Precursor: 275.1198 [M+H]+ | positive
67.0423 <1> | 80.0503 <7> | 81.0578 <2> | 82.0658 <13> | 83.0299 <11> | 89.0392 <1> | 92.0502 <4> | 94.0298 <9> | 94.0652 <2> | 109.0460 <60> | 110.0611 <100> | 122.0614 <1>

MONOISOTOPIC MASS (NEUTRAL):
274.1118
What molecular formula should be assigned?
C15H15FN2O2
SMILES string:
c1(OCC(=O)NCc2ccccc2F)ccc(C)nc1
Instrument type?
Bruker timsTOF Pro 2
Collision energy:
60 eV
Collision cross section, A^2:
163.4
